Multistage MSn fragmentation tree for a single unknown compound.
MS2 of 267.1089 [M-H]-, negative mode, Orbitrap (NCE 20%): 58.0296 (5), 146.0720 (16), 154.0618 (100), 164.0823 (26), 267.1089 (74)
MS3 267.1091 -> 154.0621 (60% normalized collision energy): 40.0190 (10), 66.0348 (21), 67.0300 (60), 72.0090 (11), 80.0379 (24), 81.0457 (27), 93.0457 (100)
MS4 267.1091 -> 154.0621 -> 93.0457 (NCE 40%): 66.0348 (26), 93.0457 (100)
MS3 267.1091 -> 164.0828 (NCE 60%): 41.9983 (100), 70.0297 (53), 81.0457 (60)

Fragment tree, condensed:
C11H15N4O4- -(C5H7NO2)-> C6H8N3O2- -(CH3NO2)-> C5H5N2-
C11H15N4O4- -(C3H5NO3)-> C8H10N3O-
Which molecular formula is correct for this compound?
C11H16N4O4
What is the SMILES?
CC(=O)NCCC(=O)NC(Cc1cnc[nH]1)C(=O)O
Name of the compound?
Acetylcarnosine
